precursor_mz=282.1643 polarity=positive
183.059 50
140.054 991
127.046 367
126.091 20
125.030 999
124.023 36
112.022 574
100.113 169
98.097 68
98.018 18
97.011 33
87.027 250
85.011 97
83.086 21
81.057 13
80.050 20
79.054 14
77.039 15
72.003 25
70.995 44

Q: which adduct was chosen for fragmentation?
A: [M+H]+
Q: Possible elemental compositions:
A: C9H18F3N7 (-2.0 ppm), C14H23N3OS (+3.0 ppm), C19H20FN (-3.4 ppm), C11H21F2N3O3 (+6.8 ppm), C7H20FN9S (+8.5 ppm); 15 CHNOPSFCl formulas within 10 ppm
Q: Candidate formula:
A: C14H23N3OS
Q: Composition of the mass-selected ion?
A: C14H24N3OS+
Q: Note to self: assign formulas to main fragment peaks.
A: 140.054 C7H10NS+; 127.046 C6H9NS+; 125.030 C6H7NS+; 112.022 C5H6NS+; 100.113 C6H14N+
Q: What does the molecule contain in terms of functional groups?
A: urea, thiazole
Q: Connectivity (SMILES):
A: CCc1cnc(CCNC(=O)N2CCCCCC2)s1
Q: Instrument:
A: Bruker timsTOF Pro 2
Q: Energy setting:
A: 60 eV
Q: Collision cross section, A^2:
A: 168.9
